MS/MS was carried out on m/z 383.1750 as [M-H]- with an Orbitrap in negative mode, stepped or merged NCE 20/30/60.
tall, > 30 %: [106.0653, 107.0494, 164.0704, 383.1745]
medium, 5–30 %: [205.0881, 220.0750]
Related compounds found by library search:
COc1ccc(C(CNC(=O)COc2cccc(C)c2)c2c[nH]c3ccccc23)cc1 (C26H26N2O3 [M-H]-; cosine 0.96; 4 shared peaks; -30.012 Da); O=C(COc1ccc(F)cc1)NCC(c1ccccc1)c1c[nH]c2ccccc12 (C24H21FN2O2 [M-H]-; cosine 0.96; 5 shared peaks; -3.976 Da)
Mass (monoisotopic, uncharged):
384.1838
Give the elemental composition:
C25H24N2O2
Deduced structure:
c1ccc2[nH]cc(C(CNC(=O)COc3ccccc3C)c3ccccc3)c2c1
